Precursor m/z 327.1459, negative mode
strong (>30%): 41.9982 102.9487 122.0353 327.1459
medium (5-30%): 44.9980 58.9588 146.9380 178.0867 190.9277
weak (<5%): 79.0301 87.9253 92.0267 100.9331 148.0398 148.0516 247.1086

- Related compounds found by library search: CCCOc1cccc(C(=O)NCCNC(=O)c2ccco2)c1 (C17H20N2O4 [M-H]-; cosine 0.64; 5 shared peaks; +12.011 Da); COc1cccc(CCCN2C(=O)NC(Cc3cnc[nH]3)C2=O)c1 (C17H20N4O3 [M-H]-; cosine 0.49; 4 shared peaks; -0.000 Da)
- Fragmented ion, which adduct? [M-H]-
- Formula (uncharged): C17H20N4O3
- Substructure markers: 41.9982 = cyanate
- Structural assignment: CC(C)Oc1ccc(C(=O)NCCNC(=O)c2cnccn2)cc1
- Instrument: Orbitrap ID-X, MSn scans merged into one pseudo-MS2
- Which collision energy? NCE 20/30/40/60 merged
